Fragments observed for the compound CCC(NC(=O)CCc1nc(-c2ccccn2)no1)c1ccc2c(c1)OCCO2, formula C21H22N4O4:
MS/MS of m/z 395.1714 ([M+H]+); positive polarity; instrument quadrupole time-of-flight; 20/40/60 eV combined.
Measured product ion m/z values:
105.071/0.02 <C8H9+>
120.056/0.04 <C6H6N3+>
121.065/0.03 <C8H9O+>
136.053/0.07
149.061/0.69 <C9H9O2+>
177.092/1.00 <C11H13O2+>
219.088/0.10 <C10H11N4O2+>
